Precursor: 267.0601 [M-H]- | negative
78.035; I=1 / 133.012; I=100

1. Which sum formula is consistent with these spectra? C15H12N2OS
2. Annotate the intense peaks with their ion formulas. 133.012 C8H5S-
3. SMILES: O=C(NCc1cccnc1)c1csc2ccccc12
4. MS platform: Bruker timsTOF Pro 2
5. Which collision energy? 40 eV
6. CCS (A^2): 164.4
